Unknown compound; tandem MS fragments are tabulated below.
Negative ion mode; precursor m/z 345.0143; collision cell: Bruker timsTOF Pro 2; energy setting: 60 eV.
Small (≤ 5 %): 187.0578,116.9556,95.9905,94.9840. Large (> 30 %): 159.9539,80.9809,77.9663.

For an [M-H]- ion, the uncharged species has mass 345.0143 + 1.0073 = 346.0216 Da.
Accurate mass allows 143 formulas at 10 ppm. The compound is C13H15ClN2O3S2 (+0.9 ppm, 7 rings plus double bonds).
Candidate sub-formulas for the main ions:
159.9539 C4H2NO2S2-, loss of C9H12ClNO
80.9809 C4HS-, loss of C9H13ClN2O3S
77.9663 NO2S-, loss of C13H14ClNOS
Cleaved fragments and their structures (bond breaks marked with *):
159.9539 *c1cc(*)c(S(N)(=O)=O)s1
77.9663 *S(N)(=O)=O
Spectrum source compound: NS(=O)(=O)c1sc(Cl)cc1C(=O)NC1C2C3CCC(C3)C12, C13H15ClN2O3S2.
